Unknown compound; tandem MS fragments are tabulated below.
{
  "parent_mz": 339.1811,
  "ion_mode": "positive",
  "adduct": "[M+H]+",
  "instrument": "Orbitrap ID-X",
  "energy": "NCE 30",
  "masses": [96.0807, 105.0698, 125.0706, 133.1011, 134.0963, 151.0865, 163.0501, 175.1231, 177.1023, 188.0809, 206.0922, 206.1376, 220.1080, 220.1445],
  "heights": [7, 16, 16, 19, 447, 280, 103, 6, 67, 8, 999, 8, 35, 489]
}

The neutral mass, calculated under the [M+H]+ assumption, is 339.1811 - 1.0073 = 338.1738 Da.
Filtering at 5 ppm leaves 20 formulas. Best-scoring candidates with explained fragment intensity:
C9H20F2N10O2 -0.2 ppm, 96%
C19H22N4O2 -1.3 ppm, 99%
C10H24FN8O2P -1.7 ppm, 53%
C12H19FN10O +3.2 ppm, 54%
C16H23FN4O3 -4.7 ppm, 100%
Tied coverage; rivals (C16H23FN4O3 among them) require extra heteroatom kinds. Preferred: C19H22N4O2, -1.3 ppm, RDBE 11.
Main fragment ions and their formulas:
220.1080 C11H14N3O2+, loss of C8H9N
206.0922 C10H12N3O2+, loss of C9H11N
177.1023 C10H13N2O+, loss of C9H10N2O
163.0501 C8H7N2O2+, loss of C11H16N2
134.0963 C9H12N+, loss of C10H11N3O2
Interpreted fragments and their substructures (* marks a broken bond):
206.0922 *CCN(*)C(=O)c1ccc(C(=O)NC)nc1
163.0501 *C(=O)c1ccc(C(=O)NC)nc1
134.0963 *C(CN(*)C)c1ccccc1
Taken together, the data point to CNC(=O)c1ccc(C(=O)N2CCN(C)CC2c2ccccc2)cn1 (C19H22N4O2).
